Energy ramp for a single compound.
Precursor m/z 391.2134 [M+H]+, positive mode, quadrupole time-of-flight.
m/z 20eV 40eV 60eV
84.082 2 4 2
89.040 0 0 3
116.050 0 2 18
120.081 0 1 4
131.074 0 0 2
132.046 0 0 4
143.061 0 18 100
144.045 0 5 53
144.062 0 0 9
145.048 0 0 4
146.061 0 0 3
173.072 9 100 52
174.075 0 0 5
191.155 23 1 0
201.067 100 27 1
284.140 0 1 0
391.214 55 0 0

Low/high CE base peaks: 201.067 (C11H9N2O2+) / 143.061 (C9H7N2+).
1. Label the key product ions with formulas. 201.067 C11H9N2O2+; 191.155 C12H19N2+; 173.072 C10H9N2O+; 144.045 C9H6NO+; 143.061 C9H7N2+; 116.050 C8H6N+
2. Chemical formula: C23H26N4O2
3. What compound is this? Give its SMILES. Cc1ccccc1NC1CCN(C(=O)Cn2cnc3c(C)cccc3c2=O)CC1
4. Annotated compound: 8-methyl-3-(2-{4-[(2-methylphenyl)amino]piperidin-1-yl}-2-oxoethyl)-3,4-dihydroquinazolin-4-one
